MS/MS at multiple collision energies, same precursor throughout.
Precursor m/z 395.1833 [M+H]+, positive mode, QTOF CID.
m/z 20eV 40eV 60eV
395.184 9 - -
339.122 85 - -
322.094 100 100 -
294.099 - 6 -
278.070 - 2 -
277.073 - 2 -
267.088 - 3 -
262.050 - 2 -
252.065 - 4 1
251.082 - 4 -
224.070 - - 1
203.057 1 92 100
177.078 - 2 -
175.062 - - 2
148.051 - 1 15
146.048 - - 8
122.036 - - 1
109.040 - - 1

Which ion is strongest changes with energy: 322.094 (C16H12N5O3+) at the low end, 203.057 (C9H7N4O2+) at the high end.
1. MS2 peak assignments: 339.122 C16H15N6O3+, 322.094 C16H12N5O3+, 203.057 C9H7N4O2+
2. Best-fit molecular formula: C20H22N6O3
3. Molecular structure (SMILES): Cc1c(C(=O)Nc2cccc(C(=O)NC(C)(C)C)c2)cnn1-c1ccc(=O)[nH]n1
